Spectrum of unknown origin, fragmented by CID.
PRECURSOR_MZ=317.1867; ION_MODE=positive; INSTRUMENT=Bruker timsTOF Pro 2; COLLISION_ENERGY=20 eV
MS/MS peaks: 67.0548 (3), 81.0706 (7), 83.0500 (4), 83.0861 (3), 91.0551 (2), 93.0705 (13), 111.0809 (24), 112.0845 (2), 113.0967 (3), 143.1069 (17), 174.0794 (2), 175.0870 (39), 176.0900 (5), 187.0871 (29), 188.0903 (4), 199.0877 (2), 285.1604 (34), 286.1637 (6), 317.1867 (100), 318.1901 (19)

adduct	[M+H]+
neutral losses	CH4O (methanol) to 285.1604
formula	C18H24N2O3
rdbe	8
smiles	COCC(Nc1ccc2nc(C3CC3)oc2c1)C1CCOCC1
name	2-cyclopropyl-N-[2-methoxy-1-(oxan-4-yl)ethyl]-1,3-benzoxazol-6-amine
